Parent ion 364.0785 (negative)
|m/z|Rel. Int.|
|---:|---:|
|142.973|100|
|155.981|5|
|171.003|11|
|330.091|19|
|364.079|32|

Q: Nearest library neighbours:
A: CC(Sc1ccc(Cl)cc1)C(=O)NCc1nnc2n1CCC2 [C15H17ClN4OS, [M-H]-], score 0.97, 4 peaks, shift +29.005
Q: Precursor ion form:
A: [M-H]-
Q: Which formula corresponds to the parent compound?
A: C18H20ClNO3S
Q: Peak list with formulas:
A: 171.003 C8H8ClS-; 155.981 C7H5ClS-; 142.973 C6H4ClS-
Q: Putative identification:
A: 2-[(4-chlorophenyl)sulfanyl]-N-[(3,4-dimethoxyphenyl)methyl]propanamide
Q: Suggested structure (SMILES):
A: C(C)(Sc1ccc(Cl)cc1)C(=O)NCc1ccc(OC)c(OC)c1
Q: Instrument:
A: Bruker timsTOF Pro 2
Q: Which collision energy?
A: 20 eV
Q: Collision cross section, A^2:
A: 185.3
